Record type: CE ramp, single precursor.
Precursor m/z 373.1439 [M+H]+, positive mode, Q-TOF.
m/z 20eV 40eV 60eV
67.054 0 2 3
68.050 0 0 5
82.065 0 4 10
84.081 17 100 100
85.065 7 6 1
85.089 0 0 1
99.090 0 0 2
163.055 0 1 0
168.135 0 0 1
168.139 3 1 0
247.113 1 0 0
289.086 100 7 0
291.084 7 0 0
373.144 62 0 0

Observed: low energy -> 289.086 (C11H17N2O5S+) base peak; high energy -> 84.081 (C5H10N+) base peak.
- Which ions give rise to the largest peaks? 289.086 C11H17N2O5S+, 84.081 C5H10N+, 82.065 C5H8N+
- MolecularFormula: C16H24N2O6S
- Translate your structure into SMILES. COC(=O)c1coc(S(=O)(=O)NC2CCN(C(=O)CC(C)C)CC2)c1
